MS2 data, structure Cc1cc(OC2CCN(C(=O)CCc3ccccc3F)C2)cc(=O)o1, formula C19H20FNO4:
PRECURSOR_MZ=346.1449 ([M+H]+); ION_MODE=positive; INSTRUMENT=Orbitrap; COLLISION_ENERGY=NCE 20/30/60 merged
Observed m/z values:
>30% | 70.0648
5-30% | 123.0601 127.0386 220.1132 346.1444
<5% | 109.0445 111.0675 196.0967
